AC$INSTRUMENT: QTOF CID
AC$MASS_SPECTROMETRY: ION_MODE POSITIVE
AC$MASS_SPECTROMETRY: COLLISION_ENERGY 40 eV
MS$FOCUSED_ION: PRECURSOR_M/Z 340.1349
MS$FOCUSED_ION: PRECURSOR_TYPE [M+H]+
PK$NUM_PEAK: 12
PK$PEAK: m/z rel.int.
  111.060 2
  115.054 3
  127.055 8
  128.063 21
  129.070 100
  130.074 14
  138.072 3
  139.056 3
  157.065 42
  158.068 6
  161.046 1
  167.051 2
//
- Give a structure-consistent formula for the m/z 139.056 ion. C8H8FO+
- Molecular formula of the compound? C20H18FNO3
- What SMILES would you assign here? Cc1cc(C(NC(=O)C2C3Cc4ccccc4C32)C(=O)O)ccc1F
